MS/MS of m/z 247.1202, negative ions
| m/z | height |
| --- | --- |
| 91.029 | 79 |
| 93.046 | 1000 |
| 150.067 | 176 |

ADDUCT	[M-H]-
NEUTRAL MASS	248.1273
FORMULA	C12H16N4O2
FRAGMENTS	150.067 C7H8N3O-; 93.046 C5H5N2-; 91.029 C5H3N2-
RDBE	7
SMILES	c1ccc(C(=O)NC)nc1NC(=O)NCC(=C)C
INSTRUMENT	Bruker timsTOF Pro 2
COLLISION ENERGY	40 eV
CCS	171.8
